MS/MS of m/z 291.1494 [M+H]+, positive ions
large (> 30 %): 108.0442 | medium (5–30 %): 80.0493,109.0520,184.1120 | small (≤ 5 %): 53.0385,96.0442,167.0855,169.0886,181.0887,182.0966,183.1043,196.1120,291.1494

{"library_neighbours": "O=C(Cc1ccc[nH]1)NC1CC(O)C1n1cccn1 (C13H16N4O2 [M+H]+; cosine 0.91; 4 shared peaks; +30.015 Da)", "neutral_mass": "290.1419", "candidate_formulas": "C19H18N2O (+0.7 ppm), C13H23ClF4 (-1.1 ppm), C11H19F5N2O (+1.3 ppm), C11H22N4O3S (+3.0 ppm), C16H19FN2O2 (-3.2 ppm); 10 CHNOPSFCl formulas within 5 ppm", "formula": "C19H18N2O", "smiles": "Cc1ccc(-c2ccccc2)cc1NCc1ccc(=O)[nH]c1", "instrument": "Orbitrap ID-X", "collision_energy": "NCE 45"}
